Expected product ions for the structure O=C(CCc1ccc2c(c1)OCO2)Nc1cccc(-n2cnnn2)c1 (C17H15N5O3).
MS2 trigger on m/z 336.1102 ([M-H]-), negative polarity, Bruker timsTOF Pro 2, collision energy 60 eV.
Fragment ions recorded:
Intense, above 30% of base peak: 104.039,131.050 [C9H7O-],132.057
Moderate, 5-30%: 90.035 [C6H4N-],115.030,119.051 [C8H7O-],158.036,172.052
Faint, below 5%: 91.030,117.045,143.062,144.056
CCS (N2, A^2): 184.3
